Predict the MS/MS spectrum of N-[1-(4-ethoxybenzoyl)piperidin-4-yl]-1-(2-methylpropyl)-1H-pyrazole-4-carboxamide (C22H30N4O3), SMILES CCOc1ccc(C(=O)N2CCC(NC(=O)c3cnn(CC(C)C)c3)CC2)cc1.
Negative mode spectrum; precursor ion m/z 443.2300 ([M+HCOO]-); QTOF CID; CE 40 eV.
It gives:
- [123.0928, 574] <C7H11N2->
- [124.0195, 23]
- [163.0776, 24] <C10H11O2->
- [164.0717, 29] <C9H10NO2->
- [245.0941, 20] <C13H13N2O3->
- [397.2225, 999] <C22H29N4O3->
- [398.2388, 53]
CCS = 234.3
